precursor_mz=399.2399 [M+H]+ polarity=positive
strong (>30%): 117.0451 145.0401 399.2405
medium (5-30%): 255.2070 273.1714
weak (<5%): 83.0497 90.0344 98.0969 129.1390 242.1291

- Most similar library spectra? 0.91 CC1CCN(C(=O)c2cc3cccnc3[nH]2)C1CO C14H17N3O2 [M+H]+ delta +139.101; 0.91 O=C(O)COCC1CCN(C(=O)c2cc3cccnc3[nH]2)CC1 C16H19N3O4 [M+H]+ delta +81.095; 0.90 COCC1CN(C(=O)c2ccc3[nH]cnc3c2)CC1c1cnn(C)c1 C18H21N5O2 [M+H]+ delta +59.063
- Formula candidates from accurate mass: C22H30N4O3 (+2.1 ppm), C22H30F4N2 (-4.7 ppm), C17H28F2N8O (-7.0 ppm), C22H35FO3S (+8.9 ppm); 60 CHNOPSFCl formulas within 10 ppm
- Formula: C22H30N4O3
- Any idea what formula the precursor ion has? C22H31N4O3+
- Interpreted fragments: 273.1714 C15H21N4O+, 255.2070 C14H27N2O2+, 145.0401 C8H5N2O+, 117.0451 C7H5N2+
- m/z 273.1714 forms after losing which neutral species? C7H10O2
- Identify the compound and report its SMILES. CN(CC1CCCN(C(=O)c2cnc3cc[nH]c3c2)C1)C(=O)CCC1CCOC1
- Instrument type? Bruker timsTOF Pro 2
- Collision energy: stepped 20/40/60 eV
- Collision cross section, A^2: 194.5
